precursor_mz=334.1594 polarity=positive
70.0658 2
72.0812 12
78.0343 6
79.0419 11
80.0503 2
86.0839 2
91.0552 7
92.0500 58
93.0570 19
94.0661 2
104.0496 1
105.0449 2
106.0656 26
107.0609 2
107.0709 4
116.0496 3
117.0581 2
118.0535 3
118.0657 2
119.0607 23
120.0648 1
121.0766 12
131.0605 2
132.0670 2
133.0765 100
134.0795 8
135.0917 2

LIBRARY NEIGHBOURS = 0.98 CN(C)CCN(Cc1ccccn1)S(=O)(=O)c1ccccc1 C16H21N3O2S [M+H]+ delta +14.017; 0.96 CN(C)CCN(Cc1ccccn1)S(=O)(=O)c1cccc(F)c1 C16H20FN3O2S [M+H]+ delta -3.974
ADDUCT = [M+H]+
FORMULA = C17H23N3O2S
FRAGMENTS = 133.0765 C8H9N2+, 121.0766 C7H9N2+, 119.0607 C7H7N2+, 106.0656 C7H8N+, 92.0500 C6H6N+
SMILES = Cc1ccc(S(=O)(=O)N(CCN(C)C)Cc2ccccn2)cc1
INSTRUMENT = Bruker timsTOF Pro 2
COLLISION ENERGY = 60 eV
CCS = 173.3
